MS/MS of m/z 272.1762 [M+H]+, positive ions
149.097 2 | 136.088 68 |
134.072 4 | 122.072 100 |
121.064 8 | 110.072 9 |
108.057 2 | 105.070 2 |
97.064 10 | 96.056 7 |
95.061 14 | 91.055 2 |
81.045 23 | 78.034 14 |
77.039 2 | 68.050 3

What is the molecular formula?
C16H21N3O
Which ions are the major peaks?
136.088 C7H10N3+, 122.072 C6H8N3+, 81.045 C4H5N2+
double_bond_equivalents:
8
Predicted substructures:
benzene ring
Best-matching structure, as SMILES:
Cc1ccc(C)c(OCc2nnc(C)n2C2CC2)c1C
Which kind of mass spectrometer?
Bruker timsTOF Pro 2
Energy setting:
60 eV
CCS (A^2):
167.6
